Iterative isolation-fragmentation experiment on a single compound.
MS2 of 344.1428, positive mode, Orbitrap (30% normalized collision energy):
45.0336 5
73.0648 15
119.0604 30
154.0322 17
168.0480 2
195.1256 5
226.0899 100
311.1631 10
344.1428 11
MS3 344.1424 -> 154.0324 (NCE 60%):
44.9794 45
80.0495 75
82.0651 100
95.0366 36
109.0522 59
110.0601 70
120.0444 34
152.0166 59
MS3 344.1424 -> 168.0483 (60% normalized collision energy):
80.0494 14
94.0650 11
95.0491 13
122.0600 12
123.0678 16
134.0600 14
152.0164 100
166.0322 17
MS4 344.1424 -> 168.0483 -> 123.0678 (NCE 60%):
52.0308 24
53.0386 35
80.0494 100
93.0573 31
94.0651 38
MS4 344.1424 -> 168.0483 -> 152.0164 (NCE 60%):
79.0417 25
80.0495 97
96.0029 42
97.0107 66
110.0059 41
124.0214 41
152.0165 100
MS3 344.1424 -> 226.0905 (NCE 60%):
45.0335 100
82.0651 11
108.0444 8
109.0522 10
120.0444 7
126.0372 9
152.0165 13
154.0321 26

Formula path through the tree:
C18H22N3O2S+ -(C11H14N2O)-> C7H8NOS+
C18H22N3O2S+ -(C10H12N2O)-> C8H10NOS+ -(CHS)-> C7H9NO+
C18H22N3O2S+ -(C10H12N2O)-> C8H10NOS+ -(CH4)-> C7H6NOS+
C18H22N3O2S+ -(C7H6N2)-> C11H16NO2S+
{"adduct": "[M+H]+", "formula": "C18H21N3O2S", "smiles": "O(C)CCCOc1ccnc(CSc2nc3ccccc3[nH]2)c1C"}
